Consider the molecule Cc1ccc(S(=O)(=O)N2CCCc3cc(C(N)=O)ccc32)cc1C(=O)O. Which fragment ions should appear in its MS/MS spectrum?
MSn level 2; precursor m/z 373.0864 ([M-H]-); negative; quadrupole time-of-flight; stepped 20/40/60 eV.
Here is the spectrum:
373.086;987
329.097;790
265.134;50
175.087;147
174.080;64
170.027;39
154.009;999
134.037;51
106.043;78
91.055;21
90.048;334
63.962;30
Ion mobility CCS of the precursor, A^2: 177.4
